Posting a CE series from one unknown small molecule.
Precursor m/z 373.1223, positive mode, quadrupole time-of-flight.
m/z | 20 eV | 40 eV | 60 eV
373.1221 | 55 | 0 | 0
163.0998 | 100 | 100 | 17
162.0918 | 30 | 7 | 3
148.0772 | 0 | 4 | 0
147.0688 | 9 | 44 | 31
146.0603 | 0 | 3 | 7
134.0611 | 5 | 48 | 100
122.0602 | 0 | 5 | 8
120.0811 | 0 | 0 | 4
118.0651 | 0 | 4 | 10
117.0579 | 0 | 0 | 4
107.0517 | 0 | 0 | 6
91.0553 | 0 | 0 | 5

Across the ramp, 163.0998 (C10H13NO+) is the base peak at the low end and 134.0611 (C8H8NO+) at the high end.
Adduct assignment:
[M+H]+
What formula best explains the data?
C19H20N2O4S
In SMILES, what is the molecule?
Cc1ccc2c(c1)N(S(=O)(=O)c1ccc3c(c1)CC(=O)N3C)CC(C)O2
Name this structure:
5-[(2,6-dimethyl-3,4-dihydro-2H-1,4-benzoxazin-4-yl)sulfonyl]-1-methyl-2,3-dihydro-1H-indol-2-one
